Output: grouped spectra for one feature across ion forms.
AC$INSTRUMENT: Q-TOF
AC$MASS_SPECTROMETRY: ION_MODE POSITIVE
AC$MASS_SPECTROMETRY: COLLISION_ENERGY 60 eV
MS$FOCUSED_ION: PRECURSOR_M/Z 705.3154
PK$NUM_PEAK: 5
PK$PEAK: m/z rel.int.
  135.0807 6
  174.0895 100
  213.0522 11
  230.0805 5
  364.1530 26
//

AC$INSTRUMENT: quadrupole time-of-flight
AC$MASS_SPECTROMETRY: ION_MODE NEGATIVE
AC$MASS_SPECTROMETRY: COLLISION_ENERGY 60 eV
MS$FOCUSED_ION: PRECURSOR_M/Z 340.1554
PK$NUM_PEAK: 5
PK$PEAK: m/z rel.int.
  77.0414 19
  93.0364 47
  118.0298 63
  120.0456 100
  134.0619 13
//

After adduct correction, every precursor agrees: 341.1631 from 705.3154 as [2M+Na]+, 341.1627 from 340.1554 as [M-H]-.
{"formula": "C20H23NO4", "fragments": "from the [2M+Na]+ precursor, 364.1530 C20H23NNaO4+, 230.0805 C13H12NO3+, 213.0522 C11H10NaO3+, 174.0895 C9H13NNaO+, 135.0807 C9H11O+", "smiles": "COc1ccccc1C(C)NC(=O)CC(C)(C(=O)O)c1ccccc1"}
